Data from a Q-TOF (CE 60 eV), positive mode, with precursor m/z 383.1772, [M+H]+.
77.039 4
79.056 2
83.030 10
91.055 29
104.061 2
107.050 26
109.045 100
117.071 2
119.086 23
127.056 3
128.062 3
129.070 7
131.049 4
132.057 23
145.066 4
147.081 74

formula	C22H23FN2O3
precursor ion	C22H24FN2O3+
fragments	132.057 C9H8O+; 131.049 C9H7O+; 129.070 C10H9+; 128.062 C10H8+; 109.045 C7H6F+
groups	amide, lactam, phenol, benzene ring, piperazine, aryl fluoride
smiles	O=C1CN(C(=O)C2CCCc3c(O)cccc32)CCN1Cc1cccc(F)c1
name	1-[(3-fluorophenyl)methyl]-4-(5-hydroxy-1,2,3,4-tetrahydronaphthalene-1-carbonyl)piperazin-2-one
